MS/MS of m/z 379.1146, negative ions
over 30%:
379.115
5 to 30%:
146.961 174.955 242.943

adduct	[M+Cl]-
neutral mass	344.1460
formula	C15H19F3N4O2
precursor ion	C15H19ClF3N4O2-
instrument	Orbitrap ID-X
collision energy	stepped or merged NCE 15/20/60
